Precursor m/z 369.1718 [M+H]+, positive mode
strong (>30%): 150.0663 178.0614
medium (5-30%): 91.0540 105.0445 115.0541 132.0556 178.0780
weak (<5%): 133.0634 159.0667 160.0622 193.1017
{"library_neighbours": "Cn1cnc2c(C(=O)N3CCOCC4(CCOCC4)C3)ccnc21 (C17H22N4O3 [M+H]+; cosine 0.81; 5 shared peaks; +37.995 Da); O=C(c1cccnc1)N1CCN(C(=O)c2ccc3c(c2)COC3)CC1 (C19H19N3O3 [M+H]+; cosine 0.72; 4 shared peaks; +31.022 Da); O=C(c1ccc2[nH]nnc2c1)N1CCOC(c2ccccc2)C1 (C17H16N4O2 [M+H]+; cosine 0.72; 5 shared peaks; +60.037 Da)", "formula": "C23H20N4O", "fragments": "178.0780 C14H10+, 132.0556 C7H6N3+, 115.0541 C9H7+", "diagnostic_ions": "91.0540 = benzyl/tropylium", "smiles": "Cc1nc2nccc(C(=O)N3CCc4ccccc4C3c3ccccc3)c2[nH]1", "instrument": "Orbitrap ID-X", "collision_energy": "NCE 60%"}
